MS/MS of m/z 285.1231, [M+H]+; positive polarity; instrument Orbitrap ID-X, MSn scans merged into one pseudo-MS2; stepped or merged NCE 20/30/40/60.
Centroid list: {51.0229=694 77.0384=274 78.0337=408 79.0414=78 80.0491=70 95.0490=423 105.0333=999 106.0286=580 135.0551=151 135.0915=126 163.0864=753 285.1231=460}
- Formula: C16H16N2O3
- Identify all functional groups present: ester; amide; benzene ring; pyridine
- What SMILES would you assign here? O=C(NCCCOC(=O)c1ccccc1)c1ccncc1
